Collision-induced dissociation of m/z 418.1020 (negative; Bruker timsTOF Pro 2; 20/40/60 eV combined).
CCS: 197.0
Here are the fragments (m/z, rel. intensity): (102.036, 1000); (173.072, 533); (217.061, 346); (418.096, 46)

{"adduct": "[M-H]-", "formula": "C20H16F3N3O4", "smiles": "CCn1nc(C(=O)OCC(=O)Nc2ccccc2C(F)(F)F)c2ccccc2c1=O"}
